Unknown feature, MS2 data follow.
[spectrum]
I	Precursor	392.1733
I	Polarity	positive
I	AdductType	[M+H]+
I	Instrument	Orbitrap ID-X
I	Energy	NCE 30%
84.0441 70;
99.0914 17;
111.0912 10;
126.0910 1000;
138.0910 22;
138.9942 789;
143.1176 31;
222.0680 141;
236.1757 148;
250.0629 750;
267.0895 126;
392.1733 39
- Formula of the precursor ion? C20H27ClN3O3+
- What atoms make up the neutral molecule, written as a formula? C20H26ClN3O3
- Ring/double-bond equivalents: 9
- Substructure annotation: amide, lactam, benzene ring, piperidine, aryl chloride
- SMILES: CC(C)N1CC(NC(=O)C2CCCN(C(=O)c3ccc(Cl)cc3)C2)CC1=O
